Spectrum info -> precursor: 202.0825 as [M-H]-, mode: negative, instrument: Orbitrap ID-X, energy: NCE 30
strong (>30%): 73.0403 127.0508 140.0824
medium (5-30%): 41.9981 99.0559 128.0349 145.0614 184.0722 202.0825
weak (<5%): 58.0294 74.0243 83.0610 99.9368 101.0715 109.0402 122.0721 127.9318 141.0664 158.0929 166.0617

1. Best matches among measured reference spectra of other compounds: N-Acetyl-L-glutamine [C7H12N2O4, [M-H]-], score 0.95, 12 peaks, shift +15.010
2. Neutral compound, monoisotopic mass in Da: 203.0906
3. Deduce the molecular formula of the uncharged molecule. C7H13N3O4
4. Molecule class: Amino acids, peptides, and analogues
5. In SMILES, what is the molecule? NCC(=O)NC(CCC(N)=O)C(=O)O
6. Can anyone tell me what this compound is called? Glycyl-l-glutamine
